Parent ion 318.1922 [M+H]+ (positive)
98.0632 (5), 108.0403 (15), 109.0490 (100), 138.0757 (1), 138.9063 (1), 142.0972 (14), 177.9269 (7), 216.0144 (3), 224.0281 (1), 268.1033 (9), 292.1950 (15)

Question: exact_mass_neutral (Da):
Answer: 317.1852
Question: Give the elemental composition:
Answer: C16H23N5O2
Question: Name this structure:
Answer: 5-({[5-(cyclopentylmethyl)-1,3,4-oxadiazol-2-yl]amino}methyl)-N,N-dimethyl-1H-pyrrole-2-carboxamide
Question: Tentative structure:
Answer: CN(C)C(=O)c1ccc(CNc2nnc(CC3CCCC3)o2)[nH]1
Question: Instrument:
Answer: Bruker timsTOF Pro 2
Question: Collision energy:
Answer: 60 eV
Question: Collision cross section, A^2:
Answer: 202.0
